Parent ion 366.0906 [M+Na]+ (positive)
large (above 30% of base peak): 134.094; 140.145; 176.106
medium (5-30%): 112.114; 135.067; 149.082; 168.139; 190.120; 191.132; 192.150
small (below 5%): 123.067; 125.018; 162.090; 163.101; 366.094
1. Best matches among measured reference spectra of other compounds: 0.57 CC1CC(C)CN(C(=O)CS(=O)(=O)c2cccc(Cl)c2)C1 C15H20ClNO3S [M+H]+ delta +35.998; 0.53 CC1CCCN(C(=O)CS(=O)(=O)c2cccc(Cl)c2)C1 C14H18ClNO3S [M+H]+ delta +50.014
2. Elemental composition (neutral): C16H22ClNO3S
3. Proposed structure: CC1CC(C)CN(C(=O)C(C)S(=O)(=O)c2ccccc2Cl)C1
4. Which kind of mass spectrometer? Bruker timsTOF Pro 2
5. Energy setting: 40 eV
6. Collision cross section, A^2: 183.7
